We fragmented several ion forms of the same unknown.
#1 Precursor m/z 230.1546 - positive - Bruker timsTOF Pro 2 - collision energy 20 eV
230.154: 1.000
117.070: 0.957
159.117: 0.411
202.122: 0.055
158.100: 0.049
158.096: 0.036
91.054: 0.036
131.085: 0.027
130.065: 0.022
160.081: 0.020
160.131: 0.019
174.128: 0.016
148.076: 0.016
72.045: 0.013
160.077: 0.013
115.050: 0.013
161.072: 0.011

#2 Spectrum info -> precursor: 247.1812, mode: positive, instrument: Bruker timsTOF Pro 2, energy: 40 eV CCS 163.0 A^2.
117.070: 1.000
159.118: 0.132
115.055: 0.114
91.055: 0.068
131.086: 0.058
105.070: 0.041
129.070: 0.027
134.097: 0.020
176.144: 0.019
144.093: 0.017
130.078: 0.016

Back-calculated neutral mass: 246.1739 from 230.1546 as [M+H-NH3]+, 246.1739 from 247.1812 as [M+H]+.
Q: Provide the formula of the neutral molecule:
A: C15H22N2O
Q: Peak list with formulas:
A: from the [M+H]+ precursor, 159.118 C12H15+, 131.086 C10H11+, 117.070 C9H9+, 115.055 C9H7+, 91.055 C7H7+
Q: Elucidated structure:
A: CCCC1c2ccccc2CCN1C(=O)CCN
